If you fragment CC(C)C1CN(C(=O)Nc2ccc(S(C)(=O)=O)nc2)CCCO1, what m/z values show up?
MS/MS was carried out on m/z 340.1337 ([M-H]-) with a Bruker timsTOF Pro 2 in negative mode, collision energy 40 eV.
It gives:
340.135:133[C15H22N3O4S-] 261.148:69[C14H19N3O2-] 197.003:880[C7H5N2O3S-] 181.979:57[C6H2N2O3S-] 171.024:731 169.008:69[C6H5N2O2S-] 155.999:90[C5H4N2O2S-] 134.011:56 133.041:486[C7H5N2O-] 118.017:791[C6H2N2O-] 112.113:999[C7H14N-] 110.097:52[C7H12N-] 108.033:70[C5H4N2O-] 105.046:119[C6H5N2-] 90.022:50[C5H2N2-] 84.082:52[C5H10N-]
Ion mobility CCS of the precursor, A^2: 186.3
